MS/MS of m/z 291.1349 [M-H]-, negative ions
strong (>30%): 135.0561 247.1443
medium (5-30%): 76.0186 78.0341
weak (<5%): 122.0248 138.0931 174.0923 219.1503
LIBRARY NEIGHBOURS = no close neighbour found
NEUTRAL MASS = 292.1423
FORMULA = C15H20N2O4
FRAGMENTS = 247.1443 C14H19N2O2-, 138.0931 C8H12NO-, 135.0561 C7H7N2O-, 78.0341 C5H4N-, 76.0186 C5H2N-
NEUTRAL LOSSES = CO2 (carbon dioxide) to 247.1443
SMILES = CN(CCC1CCOCC1)C(=O)c1ccc(C(=O)O)cn1
INSTRUMENT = Bruker timsTOF Pro 2
COLLISION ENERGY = 40 eV
CCS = 201.5
